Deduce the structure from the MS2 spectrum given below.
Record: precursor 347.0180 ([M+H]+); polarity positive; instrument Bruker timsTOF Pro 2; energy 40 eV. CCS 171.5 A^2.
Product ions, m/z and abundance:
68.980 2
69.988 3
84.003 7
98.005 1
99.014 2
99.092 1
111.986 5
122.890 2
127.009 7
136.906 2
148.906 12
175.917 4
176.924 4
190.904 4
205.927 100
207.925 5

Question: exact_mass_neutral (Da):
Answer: 346.0099
Question: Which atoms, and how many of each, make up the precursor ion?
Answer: C11H16BrN4O2S+
Question: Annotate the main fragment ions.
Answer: 205.927 C5H5BrNOS+; 176.924 C4H4BrNS+; 175.917 C4H3BrNS+; 111.986 C4H2NOS+
Question: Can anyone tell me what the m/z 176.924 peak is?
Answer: C4H4BrNS+
Question: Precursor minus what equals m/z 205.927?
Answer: C6H11N3O
Question: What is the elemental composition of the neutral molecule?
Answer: C11H15BrN4O2S
Question: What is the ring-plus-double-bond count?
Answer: 6
Question: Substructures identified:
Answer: methoxy, aniline nitrogen, aryl bromide
Question: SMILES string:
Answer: CCCCc1nnc(NCc2snc(OC)c2Br)o1
